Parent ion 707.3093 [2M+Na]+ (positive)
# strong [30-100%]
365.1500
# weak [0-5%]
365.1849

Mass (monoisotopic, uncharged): 342.1604
Empirical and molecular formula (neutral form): C17H19FN6O
Canonical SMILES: CCn1nc(C)c(NC(=O)Nc2cnn(-c3ccccc3F)c2)c1C
Identify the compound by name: 3-(1-ethyl-3,5-dimethyl-1H-pyrazol-4-yl)-1-[1-(2-fluorophenyl)-1H-pyrazol-4-yl]urea
MS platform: Bruker timsTOF Pro 2
Which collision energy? stepped 20/40/60 eV
Collision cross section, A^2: 274.0
